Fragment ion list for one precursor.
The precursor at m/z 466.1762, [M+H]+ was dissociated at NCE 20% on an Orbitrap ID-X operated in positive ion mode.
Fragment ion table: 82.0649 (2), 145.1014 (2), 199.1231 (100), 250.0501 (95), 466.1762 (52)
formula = C28H23N3O4
smiles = c12ccccc1C(=O)N(c1cccc(C(=O)N3CCC(C4C(=O)Nc5ccccc54)CC3)c1)C2=O
